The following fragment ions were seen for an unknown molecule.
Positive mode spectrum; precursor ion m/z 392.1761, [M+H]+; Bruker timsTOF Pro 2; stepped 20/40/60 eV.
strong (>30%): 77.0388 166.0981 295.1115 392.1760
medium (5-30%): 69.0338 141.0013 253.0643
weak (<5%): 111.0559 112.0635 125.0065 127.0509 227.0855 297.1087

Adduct [M+H]+ -> M = 392.1761 - 1.0073 = 391.1688 Da
How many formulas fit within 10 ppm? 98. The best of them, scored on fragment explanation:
C15H26FN5O4S -0.3 ppm, 100%
C16H30N3O4PS -1.6 ppm, 100%
C16H19F2N9O +1.9 ppm, 98%
C18H25N5O3S +2.6 ppm, 99%
C14H25N5O8 -3.8 ppm, 98%
C18H25N5O3S and C15H26FN5O4S tie on the fragments. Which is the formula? C18H25N5O3S (+2.6 ppm, RDBE 9).
The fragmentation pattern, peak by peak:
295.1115 C14H19N2O3S+, loss of C4H7N3
253.0643 C11H13N2O3S+, loss of C7H13N3
166.0981 C8H12N3O+, loss of C10H14N2O2S
141.0013 C6H5O2S+, loss of C12H21N5O
77.0388 C6H5+, loss of C12H21N5O3S; phenyl
69.0338 C4H5O+, loss of C14H21N5O2S
Putative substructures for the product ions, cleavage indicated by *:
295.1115 *CC(C)C(=O)N1CCN(S(=O)(=O)c2ccccc2)CC1
253.0643 *C(=O)N1CCN(S(=O)(=O)c2ccccc2)CC1
166.0981 *C(=O)C(C)Cn1nc(C)nc1C
141.0013 *S(=O)(=O)c1ccccc1
Match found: C18H25N5O3S / Cc1nc(C)n(CC(C)C(=O)N2CCN(S(=O)(=O)c3ccccc3)CC2)n1
